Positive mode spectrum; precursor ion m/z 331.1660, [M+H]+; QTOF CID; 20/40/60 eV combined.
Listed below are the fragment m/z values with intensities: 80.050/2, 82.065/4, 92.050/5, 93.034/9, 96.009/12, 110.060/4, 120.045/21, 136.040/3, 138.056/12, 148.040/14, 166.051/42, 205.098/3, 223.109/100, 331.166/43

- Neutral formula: C18H22N2O4
- Translate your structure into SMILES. c1cccc(OC(C)CNC(=O)c2ncoc2C2CCCO2)c1C
